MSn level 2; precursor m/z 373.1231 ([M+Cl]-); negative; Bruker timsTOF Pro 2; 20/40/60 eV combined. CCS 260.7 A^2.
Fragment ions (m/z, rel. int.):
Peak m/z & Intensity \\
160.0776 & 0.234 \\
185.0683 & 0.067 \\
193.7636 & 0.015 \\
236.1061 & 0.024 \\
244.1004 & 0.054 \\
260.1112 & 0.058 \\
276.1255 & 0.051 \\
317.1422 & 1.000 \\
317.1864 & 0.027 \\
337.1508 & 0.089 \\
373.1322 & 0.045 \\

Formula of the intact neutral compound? C19H19FN4O
Inferred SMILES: CC(C)(C(=O)Nc1cccc(Cn2cncn2)c1)c1ccccc1F
Known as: 2-(2-fluorophenyl)-2-methyl-N-{3-[(1H-1,2,4-triazol-1-yl)methyl]phenyl}propanamide
